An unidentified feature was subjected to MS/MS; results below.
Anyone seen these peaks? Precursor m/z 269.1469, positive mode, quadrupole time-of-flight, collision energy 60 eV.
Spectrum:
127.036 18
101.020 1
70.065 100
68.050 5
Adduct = [M+H]+
Diagnostic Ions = 70.065 = pyrrolinium (proline/pyrrolidine immonium)
Formula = C14H18F2N2O
Smiles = CC(CNC(=O)C1CCCN1)c1ccc(F)c(F)c1
